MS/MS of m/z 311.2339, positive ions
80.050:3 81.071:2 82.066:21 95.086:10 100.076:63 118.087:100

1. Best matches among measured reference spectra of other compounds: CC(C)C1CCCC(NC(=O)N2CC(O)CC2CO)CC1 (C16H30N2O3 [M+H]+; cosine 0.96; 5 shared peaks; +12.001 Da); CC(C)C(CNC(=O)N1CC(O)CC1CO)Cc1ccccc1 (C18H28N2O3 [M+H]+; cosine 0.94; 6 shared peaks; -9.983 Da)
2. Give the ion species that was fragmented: [M+H]+
3. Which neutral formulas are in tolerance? C17H30N2O3 (+3.2 ppm), C10H27FN8O2 (+8.1 ppm), C12H28F2N6O (-8.5 ppm), C17H33ClF2 (+8.8 ppm); 12 CHNOPSFCl formulas within 10 ppm
4. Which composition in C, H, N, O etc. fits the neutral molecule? C17H30N2O3
5. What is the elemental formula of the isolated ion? C17H31N2O3+
6. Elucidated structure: O=C(NC1CCC2(CCCCC2)CC1)N1CC(O)CC1CO
7. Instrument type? Bruker timsTOF Pro 2
8. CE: 40 eV
9. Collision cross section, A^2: 184.3
